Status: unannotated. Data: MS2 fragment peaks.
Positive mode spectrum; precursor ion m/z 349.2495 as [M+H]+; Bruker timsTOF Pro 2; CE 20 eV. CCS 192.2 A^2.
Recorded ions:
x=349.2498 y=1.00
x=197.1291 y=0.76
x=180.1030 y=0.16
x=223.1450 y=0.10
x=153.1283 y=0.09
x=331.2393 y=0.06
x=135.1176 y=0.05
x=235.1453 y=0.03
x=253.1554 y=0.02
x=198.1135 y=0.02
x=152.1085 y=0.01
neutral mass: 348.2413
precursor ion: C20H33N2O3+
fragments: 223.1450 C12H19N2O2+; 197.1291 C10H17N2O2+; 180.1030 C10H14NO2+
formula: C20H32N2O3
groups: amide; piperidine
smiles: O=C(NC1CCOC2(CCCCC2)C1)C1CCCN(C(=O)C2CC2)C1
